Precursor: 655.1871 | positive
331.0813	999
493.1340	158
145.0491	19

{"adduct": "[M+H]+", "formula": "C29H34O17", "fragments": "493.1340 C23H25O12+, 331.0813 C17H15O7+", "neutral_losses": "C6H10O5 (an anhydrohexose) to 493.1340", "class": "Isoflavonoid O-glycosides", "smiles": "COc1cc2occ(-c3ccc(OC4OC(COC5OC(CO)C(O)C(O)C5O)C(O)C(O)C4O)c(O)c3)c(=O)c2c(OC)c1O", "instrument": "Orbitrap ID-X", "collision_energy": "NCE 15%"}
